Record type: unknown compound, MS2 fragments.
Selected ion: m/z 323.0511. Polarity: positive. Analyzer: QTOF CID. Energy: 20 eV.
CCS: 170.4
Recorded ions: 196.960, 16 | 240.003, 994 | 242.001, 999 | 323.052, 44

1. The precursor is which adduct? [M+H]+
2. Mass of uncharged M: 322.0429
3. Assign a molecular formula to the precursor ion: C13H16BrN4O+
4. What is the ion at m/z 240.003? C10H11BrNO+
5. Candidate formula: C13H15BrN4O
6. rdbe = 8
7. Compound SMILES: Cc1cc(Br)cc(C(=O)NCCn2cnnc2C)c1
